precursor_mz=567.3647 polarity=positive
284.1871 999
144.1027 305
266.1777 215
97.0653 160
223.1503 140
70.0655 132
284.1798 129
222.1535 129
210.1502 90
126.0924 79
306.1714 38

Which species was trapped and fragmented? [2M+H]+
Which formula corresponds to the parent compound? C15H25NO4
Key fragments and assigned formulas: 284.1871 C15H26NO4+; 266.1777 C15H24NO3+; 144.1027 C7H14NO2+
What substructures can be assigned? carboxylic acid, amide
Structure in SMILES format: CC(CN(C(=O)C1C(C)OC(C)C1C)C1CC1)C(=O)O
MS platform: Bruker timsTOF Pro 2
Collision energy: 40 eV
CCS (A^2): 218.8
